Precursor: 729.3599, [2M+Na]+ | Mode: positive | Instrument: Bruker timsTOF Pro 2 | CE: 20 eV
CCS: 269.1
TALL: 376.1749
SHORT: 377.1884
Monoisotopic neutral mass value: 353.1852. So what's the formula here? C19H23N5O2. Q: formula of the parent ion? C38H46N10NaO4+. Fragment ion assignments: 376.1749 C19H23N5NaO2+.
